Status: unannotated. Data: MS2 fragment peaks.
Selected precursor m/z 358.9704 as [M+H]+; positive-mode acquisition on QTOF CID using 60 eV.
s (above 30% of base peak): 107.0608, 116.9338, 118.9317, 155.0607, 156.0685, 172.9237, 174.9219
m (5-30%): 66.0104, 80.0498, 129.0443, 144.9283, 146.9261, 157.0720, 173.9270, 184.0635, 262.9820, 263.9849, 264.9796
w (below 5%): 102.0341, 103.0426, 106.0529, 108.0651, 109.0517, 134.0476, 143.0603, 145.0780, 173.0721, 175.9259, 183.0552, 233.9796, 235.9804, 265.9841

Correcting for [M+H]+, the parent compound comes out at 358.9704 - 1.0073 = 357.9631 Da.
The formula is C12H11BrN2O4S (+2.3 ppm, RDBE 8).
Going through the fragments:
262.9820 C11H8BrN2O+, loss of CH4O3S
184.0635 C11H8N2O+, loss of CH4BrO3S
172.9237 C5H2BrO2+, loss of C7H10N2O2S
156.0685 C10H8N2+, loss of C2H4BrO4S
155.0607 C10H7N2+, loss of C2H5BrO4S
144.9283 C4H2BrO+, loss of C8H10N2O3S
116.9338 C3H2Br+, loss of C9H10N2O4S
107.0608 C6H7N2+, loss of C6H5BrO4S
66.0104 C4H2O+, loss of C8H10BrN2O3S
Fragment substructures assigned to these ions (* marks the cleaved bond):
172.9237 *C(=O)c1ccc(Br)o1
144.9283 *c1ccc(Br)o1
107.0608 *Nc1ccccc1N*
66.0104 *c1ccc(*)o1
Note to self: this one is CS(=O)(=O)Nc1ccccc1NC(=O)c1ccc(Br)o1, C12H11BrN2O4S.
